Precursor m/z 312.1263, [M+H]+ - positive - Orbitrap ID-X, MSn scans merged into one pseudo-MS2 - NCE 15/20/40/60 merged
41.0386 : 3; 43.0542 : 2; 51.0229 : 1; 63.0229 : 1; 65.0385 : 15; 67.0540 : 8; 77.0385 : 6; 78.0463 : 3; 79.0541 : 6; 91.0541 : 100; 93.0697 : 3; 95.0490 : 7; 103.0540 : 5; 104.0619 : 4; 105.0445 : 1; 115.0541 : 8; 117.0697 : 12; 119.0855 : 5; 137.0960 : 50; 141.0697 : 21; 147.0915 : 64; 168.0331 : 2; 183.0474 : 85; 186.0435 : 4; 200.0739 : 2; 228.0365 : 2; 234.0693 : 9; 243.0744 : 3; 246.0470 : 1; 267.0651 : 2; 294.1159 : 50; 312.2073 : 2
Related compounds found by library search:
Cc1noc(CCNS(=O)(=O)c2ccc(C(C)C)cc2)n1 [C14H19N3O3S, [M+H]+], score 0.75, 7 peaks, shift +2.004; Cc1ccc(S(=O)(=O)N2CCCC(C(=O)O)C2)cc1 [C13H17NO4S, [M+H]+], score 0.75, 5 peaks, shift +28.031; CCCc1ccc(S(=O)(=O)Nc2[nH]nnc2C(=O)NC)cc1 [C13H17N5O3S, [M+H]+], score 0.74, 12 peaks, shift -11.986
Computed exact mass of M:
311.1191
Possible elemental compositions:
C15H21NO4S (-0.3 ppm), C8H21N7O2S2 (-2.5 ppm), C9H22N5O3PS (+3.0 ppm), C10H16F3N5O3 (-4.8 ppm); 19 CHNOPSFCl formulas within 5 ppm
Q: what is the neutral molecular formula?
C15H21NO4S
Any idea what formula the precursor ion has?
C15H22NO4S+
Which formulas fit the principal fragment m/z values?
294.1159 C15H20NO3S+, 183.0474 C9H11O2S+, 117.0697 C9H9+, 95.0490 C6H7O+, 91.0541 C7H7+, 79.0541 C6H7+, 67.0540 C5H7+, 65.0385 C5H5+
Identify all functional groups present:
carboxylic acid; sulfonamide; benzene ring
Structure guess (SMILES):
CC(C)c1ccc(S(=O)(=O)NC2CCC(C(=O)O)C2)cc1
Molecule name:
rac-(1R,3S)-3-[4-(propan-2-yl)benzenesulfonamido]cyclopentane-1-carboxylic acid
